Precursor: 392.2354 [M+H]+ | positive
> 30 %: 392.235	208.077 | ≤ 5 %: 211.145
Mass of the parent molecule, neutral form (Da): 391.2271
Predicted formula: C21H30FN3O3
Peak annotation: 211.145 C11H19N2O2+, 208.077 C11H11FNO2+
Structural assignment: CC(C)N(C)C(=O)C1CCN(C(=O)c2ccc(N3CCOCC3)c(F)c2)CC1
Instrument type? Bruker timsTOF Pro 2
Energy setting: 20 eV
CCS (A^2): 200.9
